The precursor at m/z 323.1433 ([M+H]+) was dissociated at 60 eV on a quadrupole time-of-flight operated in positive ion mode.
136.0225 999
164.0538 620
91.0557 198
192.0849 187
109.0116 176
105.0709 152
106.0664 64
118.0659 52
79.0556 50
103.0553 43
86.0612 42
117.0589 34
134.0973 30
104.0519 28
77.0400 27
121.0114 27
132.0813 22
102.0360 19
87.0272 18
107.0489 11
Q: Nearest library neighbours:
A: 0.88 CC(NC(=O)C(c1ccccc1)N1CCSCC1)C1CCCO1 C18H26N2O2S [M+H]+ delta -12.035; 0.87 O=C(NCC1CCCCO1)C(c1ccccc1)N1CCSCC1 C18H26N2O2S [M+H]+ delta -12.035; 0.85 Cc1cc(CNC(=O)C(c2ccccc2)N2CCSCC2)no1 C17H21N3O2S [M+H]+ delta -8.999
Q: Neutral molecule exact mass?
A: 322.1351
Q: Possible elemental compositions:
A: C16H20ClFN4 (-0.1 ppm), C16H22N2O3S (+2.8 ppm), C15H24ClFO4 (+4.1 ppm), C13H23F5OS (-9.2 ppm); 45 CHNOPSFCl formulas within 10 ppm
Q: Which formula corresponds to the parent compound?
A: C16H22N2O3S
Q: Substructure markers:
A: 91.0557 = benzyl/tropylium
Q: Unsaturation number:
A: 7
Q: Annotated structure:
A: CCNC(=O)COC(=O)C(c1ccccc1)N1CCSCC1
